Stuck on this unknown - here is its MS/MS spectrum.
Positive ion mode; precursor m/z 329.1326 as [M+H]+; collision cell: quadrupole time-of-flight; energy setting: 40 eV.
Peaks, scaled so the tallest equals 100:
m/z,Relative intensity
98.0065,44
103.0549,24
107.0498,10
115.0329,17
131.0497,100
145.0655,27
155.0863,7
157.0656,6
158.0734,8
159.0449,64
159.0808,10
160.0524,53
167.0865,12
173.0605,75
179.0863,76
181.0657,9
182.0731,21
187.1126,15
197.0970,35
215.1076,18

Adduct [M+H]+ -> M = 329.1326 - 1.0073 = 328.1253 Da
61 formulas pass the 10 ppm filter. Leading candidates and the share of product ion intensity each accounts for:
C9H22FN6O2PS +2.0 ppm, 100%
C18H20N2O2S +2.4 ppm, 100%
C8H18F2N8O2S +3.6 ppm, 100%
Tie-break: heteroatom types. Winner C18H20N2O2S (+2.4 ppm, RDBE 10); runner-up C8H18F2N8O2S needs more element kinds.
With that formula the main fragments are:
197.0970 C14H13O+, loss of C4H8N2OS
179.0863 C14H11+, loss of C4H10N2O2S
173.0605 C11H9O2+, loss of C7H12N2S
160.0524 C10H8O2+, loss of C8H13N2S
159.0449 C10H7O2+, loss of C8H14N2S
145.0655 C10H9O+, loss of C8H12N2OS
131.0497 C9H7O+, loss of C9H14N2OS
103.0549 C8H7+, loss of C10H14N2O2S
98.0065 C4H4NS+, loss of C14H17NO2
Conclusion: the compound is CC1(C)CC2(CC2C(=O)NCc2nccs2)c2ccccc2O1, formula C18H20N2O2S.
